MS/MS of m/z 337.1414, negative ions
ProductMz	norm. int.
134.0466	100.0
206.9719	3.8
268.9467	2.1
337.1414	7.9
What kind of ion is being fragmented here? [M-H]-. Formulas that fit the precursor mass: C17H18N6O2 (-1.3 ppm), C16H22N2O6 (+2.6 ppm), C11H23ClF4N4O (-2.9 ppm), C25H19F (+4.7 ppm); 27 CHNOPSFCl formulas within 5 ppm. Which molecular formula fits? C17H18N6O2. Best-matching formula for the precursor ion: C17H17N6O2-. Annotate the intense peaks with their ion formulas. 134.0466 C5H4N5-. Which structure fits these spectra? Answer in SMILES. N(C(=O)CCn1cnc2c(N)ncnc21)C1COc2ccccc2C1. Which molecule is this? 3-(6-amino-9H-purin-9-yl)-N-(3,4-dihydro-2H-1-benzopyran-3-yl)propanamide. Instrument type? Orbitrap ID-X. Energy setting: NCE 20%.
